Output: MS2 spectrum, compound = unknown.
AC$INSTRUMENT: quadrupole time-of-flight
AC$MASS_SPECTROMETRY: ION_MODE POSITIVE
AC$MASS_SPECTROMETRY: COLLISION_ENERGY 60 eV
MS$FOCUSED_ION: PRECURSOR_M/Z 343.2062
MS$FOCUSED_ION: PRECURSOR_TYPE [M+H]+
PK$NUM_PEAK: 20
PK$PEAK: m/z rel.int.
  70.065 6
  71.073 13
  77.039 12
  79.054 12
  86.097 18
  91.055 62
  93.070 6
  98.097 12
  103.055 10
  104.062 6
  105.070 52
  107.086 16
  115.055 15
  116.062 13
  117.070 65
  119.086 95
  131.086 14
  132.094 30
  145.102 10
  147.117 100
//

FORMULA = C17H30N2O3S
SMILES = Cc1c(C)c(C)c(S(=O)(=O)NCC(C)(O)CN(C)C)c(C)c1C
